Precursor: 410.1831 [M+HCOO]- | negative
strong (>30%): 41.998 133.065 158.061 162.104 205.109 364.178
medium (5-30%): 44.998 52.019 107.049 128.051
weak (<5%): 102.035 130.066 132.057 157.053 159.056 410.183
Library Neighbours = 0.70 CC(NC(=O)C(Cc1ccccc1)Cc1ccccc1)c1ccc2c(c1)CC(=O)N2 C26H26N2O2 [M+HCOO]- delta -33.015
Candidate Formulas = C20H31NOS2 (+0.5 ppm), C20H23N5O2 (-0.8 ppm), C11H25FN9O2P (-1.1 ppm), C15H24ClN9 (+1.6 ppm); 20 CHNOPSFCl formulas within 5 ppm
Formula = C20H23N5O2
Diagnostic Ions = 41.998 = cyanate
Smiles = O=C(Nc1ccc(N2CCCC2)nc1)NC1CC(=O)N(c2ccccc2)C1
Name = 3-(5-oxo-1-phenylpyrrolidin-3-yl)-1-[6-(pyrrolidin-1-yl)pyridin-3-yl]urea
Instrument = Orbitrap ID-X, MSn scans merged into one pseudo-MS2
Collision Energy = merged NCE 15/20/40/60
